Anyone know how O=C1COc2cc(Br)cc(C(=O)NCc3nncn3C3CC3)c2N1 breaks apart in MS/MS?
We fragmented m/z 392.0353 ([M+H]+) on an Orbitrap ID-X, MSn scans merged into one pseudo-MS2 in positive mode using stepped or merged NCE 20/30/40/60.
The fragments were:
peak,质荷比,相对强度,归属
1,41.0386,17,C3H5+
2,68.0494,4,
3,70.0398,5,C2H4N3+
4,91.0415,5,
5,97.0507,3,C3H5N4+
6,110.0711,41,C5H8N3+
7,119.0364,5,C7H5NO+
8,122.0711,20,C6H8N3+
9,139.0976,100,C6H11N4+
10,197.9547,3,C7H5BrNO+
11,215.9655,3,
12,253.9448,9,C9H5BrNO3+
13,392.0352,15,C15H15BrN5O3+
